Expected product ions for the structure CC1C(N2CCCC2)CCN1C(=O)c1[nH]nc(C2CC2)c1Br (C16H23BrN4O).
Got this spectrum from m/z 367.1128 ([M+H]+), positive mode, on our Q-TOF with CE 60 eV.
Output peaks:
-----
MZ:212.9667, ab:1.000, assignment:C7H6BrN2O+
MZ:78.0470, ab:0.427, assignment:C6H6+
MZ:84.0812, ab:0.259, assignment:C5H10N+
MZ:105.0336, ab:0.248
MZ:138.1284, ab:0.185, assignment:C9H16N+
MZ:77.0389, ab:0.150, assignment:C6H5+
MZ:156.9290, ab:0.123
MZ:70.0657, ab:0.069, assignment:C4H8N+
MZ:105.0450, ab:0.059, assignment:C6H5N2+
MZ:130.9494, ab:0.056
MZ:157.9601, ab:0.036
MZ:130.9137, ab:0.030
MZ:252.9855, ab:0.027, assignment:C9H8BrN3O+
MZ:239.9773, ab:0.023, assignment:C8H7BrN3O+
MZ:145.0765, ab:0.021, assignment:C9H9N2+
MZ:106.0535, ab:0.021, assignment:C6H6N2+
-----
